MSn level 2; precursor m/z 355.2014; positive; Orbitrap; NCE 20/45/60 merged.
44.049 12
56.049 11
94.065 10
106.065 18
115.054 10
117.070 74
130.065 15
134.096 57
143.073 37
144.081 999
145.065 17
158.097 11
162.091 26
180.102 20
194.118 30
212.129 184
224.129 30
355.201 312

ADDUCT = [M+H]+
NEUTRAL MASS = 354.1943
FORMULA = C21H26N2O3
FRAGMENTS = 212.129 C11H18NO3+; 144.081 C10H10N+; 143.073 C10H9N+; 134.096 C9H12N+; 117.070 C9H9+
GROUPS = ester; alcohol; methoxy; tertiary amine; benzene ring; indole; piperidine
SMILES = c1cccc2c3c([nH]c12)C1CC2C(CCC(O)C2C(=O)OC)CN1CC3
REPORTED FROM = Catharanthus roseus, Rauvolfia serpentina, Uncaria callophylla, Catharanthus lanceus and others
